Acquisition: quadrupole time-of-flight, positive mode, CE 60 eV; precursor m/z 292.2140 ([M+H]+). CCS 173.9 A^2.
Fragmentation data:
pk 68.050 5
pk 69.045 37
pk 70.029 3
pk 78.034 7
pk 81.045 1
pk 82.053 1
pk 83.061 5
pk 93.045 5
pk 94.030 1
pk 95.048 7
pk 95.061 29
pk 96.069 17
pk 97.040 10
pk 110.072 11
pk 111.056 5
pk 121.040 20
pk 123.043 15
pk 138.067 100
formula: C15H25N5O
groups: nitrile, urea, pyrazole
smiles: Cc1nn(C(C)C)c(C)c1NC(=O)N(CCC#N)C(C)C
